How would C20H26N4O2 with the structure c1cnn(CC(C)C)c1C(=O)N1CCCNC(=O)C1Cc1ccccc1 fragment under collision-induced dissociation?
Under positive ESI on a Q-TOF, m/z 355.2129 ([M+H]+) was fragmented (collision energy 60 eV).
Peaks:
>30%: 95.0249 [C4H3N2O+]
5-30%: 94.0409 [C4H4N3+] 105.0708 [C8H9+] 124.0515 [C5H6N3O+] 133.0772 [C8H9N2+] 151.0875 [C8H11N2O+] 152.0837 [C7H10N3O+]
<5%: 81.0459 [C4H5N2+] 97.0405 [C4H5N2O+] 103.0553 [C8H7+]
